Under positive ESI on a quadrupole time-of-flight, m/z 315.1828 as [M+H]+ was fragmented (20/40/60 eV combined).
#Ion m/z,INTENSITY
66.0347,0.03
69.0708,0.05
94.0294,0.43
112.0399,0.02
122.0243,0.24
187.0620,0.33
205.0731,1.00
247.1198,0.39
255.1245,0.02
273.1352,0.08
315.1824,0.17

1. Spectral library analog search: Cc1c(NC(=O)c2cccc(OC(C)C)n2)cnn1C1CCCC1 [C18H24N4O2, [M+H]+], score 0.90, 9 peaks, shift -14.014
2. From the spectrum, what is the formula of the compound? C17H22N4O2
3. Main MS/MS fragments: 247.1198 C12H15N4O2+; 205.0731 C9H9N4O2+; 94.0294 C5H4NO+
4. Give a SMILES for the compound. CC(C)Oc1cccc(C(=O)Nc2cnn(C(C)C3CC3)c2)n1
